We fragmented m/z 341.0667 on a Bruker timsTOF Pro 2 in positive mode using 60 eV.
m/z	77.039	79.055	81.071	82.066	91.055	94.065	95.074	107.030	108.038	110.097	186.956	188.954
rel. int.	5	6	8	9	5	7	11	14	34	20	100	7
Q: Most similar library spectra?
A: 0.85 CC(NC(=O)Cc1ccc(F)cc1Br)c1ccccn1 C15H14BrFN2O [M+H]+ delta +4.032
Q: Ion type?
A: [M+H]+
Q: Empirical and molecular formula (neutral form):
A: C15H18BrFN2O
Q: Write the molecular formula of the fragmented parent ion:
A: C15H19BrFN2O+
Q: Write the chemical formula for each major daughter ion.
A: 186.956 C7H5BrF+; 110.097 C7H12N+; 108.038 C7H5F+; 107.030 C7H4F+; 95.074 C6H9N+
Q: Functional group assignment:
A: amide; secondary amine; benzene ring; piperidine; aryl fluoride; aryl bromide
Q: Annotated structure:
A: O=C(Cc1cc(F)ccc1Br)NC1CC12CCNCC2
Q: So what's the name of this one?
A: N-{6-azaspiro[2.5]octan-1-yl}-2-(2-bromo-5-fluorophenyl)acetamide
